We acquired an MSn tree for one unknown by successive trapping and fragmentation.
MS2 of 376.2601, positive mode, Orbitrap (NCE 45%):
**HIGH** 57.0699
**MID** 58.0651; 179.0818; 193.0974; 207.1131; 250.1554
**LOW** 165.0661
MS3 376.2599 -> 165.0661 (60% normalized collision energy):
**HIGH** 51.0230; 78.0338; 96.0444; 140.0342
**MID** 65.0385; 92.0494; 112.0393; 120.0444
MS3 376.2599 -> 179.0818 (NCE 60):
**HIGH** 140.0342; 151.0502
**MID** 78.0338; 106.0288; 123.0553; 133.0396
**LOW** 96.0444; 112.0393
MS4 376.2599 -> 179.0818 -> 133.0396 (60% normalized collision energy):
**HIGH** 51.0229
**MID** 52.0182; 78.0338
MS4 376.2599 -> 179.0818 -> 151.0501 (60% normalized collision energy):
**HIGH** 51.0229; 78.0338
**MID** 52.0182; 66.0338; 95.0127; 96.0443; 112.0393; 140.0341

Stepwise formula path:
C21H34N3O3+ -(C13H25NO)-> C8H9N2O2+
C21H34N3O3+ -(C12H23NO)-> C9H11N2O2+ -(C2H6O)-> C7H5N2O+
C21H34N3O3+ -(C12H23NO)-> C9H11N2O2+ -(C2H4)-> C7H7N2O2+
Adduct: [M+H]+
Formula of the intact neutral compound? C21H33N3O3
Compound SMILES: O=C(OCC)c1ccc(N2CCCN(C(=O)C(C)C(CC)CC)CC2)nc1
